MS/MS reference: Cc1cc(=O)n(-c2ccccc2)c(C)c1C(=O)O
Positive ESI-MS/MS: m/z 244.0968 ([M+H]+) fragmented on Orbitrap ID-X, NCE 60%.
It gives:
**strong (above 30% of base peak)** 77.0383 79.0539 95.0489 104.0493 108.0442 118.0650
**medium (5-30%)** 43.0177 53.0384 122.0599 168.0656 183.0680 198.0916
